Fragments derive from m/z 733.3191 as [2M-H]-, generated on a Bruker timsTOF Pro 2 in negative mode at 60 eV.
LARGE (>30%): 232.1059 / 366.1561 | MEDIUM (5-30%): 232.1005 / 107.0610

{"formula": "C17H20F3N5O", "smiles": "Cc1ccncc1NC(=O)N(C)CC1CCc2nc(C(F)(F)F)cn2C1", "name": "3-methyl-1-(4-methylpyridin-3-yl)-3-{[2-(trifluoromethyl)-5H,6H,7H,8H-imidazo[1,2-a]pyridin-6-yl]methyl}urea"}
